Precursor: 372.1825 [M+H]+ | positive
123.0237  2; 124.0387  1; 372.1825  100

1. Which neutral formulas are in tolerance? C16H26ClF4N3 (+0.2 ppm), C11H26FN7O4S (+0.3 ppm), C19H22FN5O2 (-1.4 ppm), C13H30ClN5O3S (-1.5 ppm), C21H26ClN3O (-3.3 ppm); 29 CHNOPSFCl formulas within 5 ppm
2. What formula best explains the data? C19H22FN5O2
3. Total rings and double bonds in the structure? 11
4. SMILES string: O=C(c1cccc(F)c1)N1CCN(c2cc(N3CCOCC3)ncn2)CC1
5. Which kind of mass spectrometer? Orbitrap ID-X
6. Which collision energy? NCE 20%
